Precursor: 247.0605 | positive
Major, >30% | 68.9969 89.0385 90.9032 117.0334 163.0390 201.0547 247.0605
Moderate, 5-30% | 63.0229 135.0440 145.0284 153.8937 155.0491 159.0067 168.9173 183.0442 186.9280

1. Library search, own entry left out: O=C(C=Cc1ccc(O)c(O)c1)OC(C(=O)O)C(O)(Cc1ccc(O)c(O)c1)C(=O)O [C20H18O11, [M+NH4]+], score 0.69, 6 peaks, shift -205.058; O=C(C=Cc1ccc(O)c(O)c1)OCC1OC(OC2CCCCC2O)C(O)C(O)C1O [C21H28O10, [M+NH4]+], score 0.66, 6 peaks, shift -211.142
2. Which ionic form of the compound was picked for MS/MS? [M+H]+
3. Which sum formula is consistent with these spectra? C13H10O5
4. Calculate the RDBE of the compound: 9
5. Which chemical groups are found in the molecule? phenol, benzene ring
6. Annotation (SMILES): O=c1cc(O)cc(C=Cc2ccc(O)c(O)c2)o1
7. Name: hispidin
8. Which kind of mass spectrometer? Orbitrap ID-X, MSn scans merged into one pseudo-MS2
9. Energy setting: NCE 20/30/40/60 merged
